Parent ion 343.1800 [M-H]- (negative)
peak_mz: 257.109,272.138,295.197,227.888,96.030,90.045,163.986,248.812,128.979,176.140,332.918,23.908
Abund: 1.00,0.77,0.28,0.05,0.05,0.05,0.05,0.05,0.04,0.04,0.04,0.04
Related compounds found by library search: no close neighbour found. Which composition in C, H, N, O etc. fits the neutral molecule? C18H24N4O3. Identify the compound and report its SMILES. C1CN(C(=O)NCC)CCN1C(=O)Cc1c[nH]c2ccc(OC)cc12. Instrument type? Bruker timsTOF Pro 2. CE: stepped 20/40/60 eV. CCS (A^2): 188.7.
